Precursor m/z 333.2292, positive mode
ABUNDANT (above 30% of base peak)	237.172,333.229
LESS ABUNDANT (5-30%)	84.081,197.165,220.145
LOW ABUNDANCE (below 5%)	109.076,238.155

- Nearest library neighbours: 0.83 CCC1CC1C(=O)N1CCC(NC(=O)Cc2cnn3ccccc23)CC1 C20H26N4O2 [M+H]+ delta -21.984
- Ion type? [M+H]+
- exact_mass_neutral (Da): 332.2212
- Which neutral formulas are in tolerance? C18H28N4O2 (+2.1 ppm), C17H32O6 (+6.1 ppm), C11H25FN10O (+6.7 ppm), C15H32N4O2S (-8.0 ppm), C15H29F5N2 (-9.5 ppm); 14 CHNOPSFCl formulas within 10 ppm
- Top-ranked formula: C18H28N4O2
- Name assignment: N-[(3R)-1-[2-(3,5-dimethyl-1H-pyrazol-4-yl)acetyl]piperidin-3-yl]cyclopentanecarboxamide
- Suggested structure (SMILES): C(=O)(Cc1c(C)n[nH]c1C)N1CCCC(NC(=O)C2CCCC2)C1
- Instrument: Bruker timsTOF Pro 2
- Energy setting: 20 eV
- CCS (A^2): 185.5
